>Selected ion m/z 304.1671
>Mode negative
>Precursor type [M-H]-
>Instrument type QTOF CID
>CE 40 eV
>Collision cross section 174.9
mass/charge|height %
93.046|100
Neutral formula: C16H23N3O3
Give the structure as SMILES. CC(C)NC(=O)C1CCCC(Nc2cccc(C(=O)O)n2)C1
